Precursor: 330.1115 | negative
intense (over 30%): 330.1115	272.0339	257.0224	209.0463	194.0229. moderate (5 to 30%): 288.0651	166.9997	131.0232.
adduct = [M-H]-
formula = C16H18ClN5O
smiles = COc1ccc(CNc2nc(Cl)nc3c2ncn3C(C)C)cc1
instrument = Orbitrap ID-X
collision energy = NCE 45
